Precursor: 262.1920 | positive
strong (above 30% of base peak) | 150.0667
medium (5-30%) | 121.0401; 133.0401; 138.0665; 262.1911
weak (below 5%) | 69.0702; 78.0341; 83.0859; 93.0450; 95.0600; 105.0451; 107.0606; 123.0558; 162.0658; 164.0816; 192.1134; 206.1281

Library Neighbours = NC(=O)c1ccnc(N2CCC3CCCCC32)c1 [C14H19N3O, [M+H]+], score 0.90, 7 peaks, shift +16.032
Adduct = [M+H]+
Neutral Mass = 261.1841
Candidate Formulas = C12H24FN3O2 (-2.0 ppm), C15H23N3O (+2.3 ppm), C13H28NO2P (-4.0 ppm); 5 CHNOPSFCl formulas within 10 ppm
Formula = C15H23N3O
Groups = amide, pyridine, pyrrolidine
Smiles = CC(C)(C)CC1CCCN1c1cc(C(N)=O)ccn1
Instrument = Bruker timsTOF Pro 2
Collision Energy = 40 eV
Ccs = 165.1
